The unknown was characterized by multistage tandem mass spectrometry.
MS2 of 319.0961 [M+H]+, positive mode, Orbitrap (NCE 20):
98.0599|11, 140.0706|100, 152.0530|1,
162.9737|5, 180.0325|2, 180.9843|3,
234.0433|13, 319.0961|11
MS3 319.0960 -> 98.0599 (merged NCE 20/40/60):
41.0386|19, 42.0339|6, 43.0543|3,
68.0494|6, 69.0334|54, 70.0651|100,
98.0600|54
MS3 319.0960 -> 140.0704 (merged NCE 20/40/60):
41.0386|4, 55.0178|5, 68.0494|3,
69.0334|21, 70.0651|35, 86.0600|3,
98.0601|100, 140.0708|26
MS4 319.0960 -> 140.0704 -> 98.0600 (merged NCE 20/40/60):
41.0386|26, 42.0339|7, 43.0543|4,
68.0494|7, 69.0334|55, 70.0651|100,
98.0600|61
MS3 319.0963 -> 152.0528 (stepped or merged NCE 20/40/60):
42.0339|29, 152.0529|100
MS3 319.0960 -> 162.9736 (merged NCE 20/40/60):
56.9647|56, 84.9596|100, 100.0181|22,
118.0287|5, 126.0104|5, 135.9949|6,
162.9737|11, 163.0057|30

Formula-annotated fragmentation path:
C15H16ClN4O2+ -(C10H8ClN3O)-> C5H8NO+
C15H16ClN4O2+ -(C8H6ClN3)-> C7H10NO2+ -(C2H2O)-> C5H8NO+
Which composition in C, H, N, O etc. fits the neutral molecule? C15H15ClN4O2
Structure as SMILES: O=C(CCN1CCCC1=O)Nc1ccc2cc(Cl)cnc2n1
Proposed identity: N-(6-chloro-1,8-naphthyridin-2-yl)-3-(2-oxopyrrolidin-1-yl)propanamide
